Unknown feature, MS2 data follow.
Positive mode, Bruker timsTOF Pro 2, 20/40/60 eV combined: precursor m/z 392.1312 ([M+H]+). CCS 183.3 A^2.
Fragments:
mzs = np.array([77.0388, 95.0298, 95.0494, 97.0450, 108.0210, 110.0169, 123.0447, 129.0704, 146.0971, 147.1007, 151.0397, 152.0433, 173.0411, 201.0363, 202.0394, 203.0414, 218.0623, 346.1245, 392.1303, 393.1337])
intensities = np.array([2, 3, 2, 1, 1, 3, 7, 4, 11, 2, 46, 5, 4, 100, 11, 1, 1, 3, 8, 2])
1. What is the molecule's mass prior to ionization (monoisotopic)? 391.1231
2. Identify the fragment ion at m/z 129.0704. C10H9+
3. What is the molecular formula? C20H19F2NO5
4. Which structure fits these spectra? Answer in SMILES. COc1cc(C(=O)N2C(C(=O)O)CCC2c2ccccc2)ccc1OC(F)F
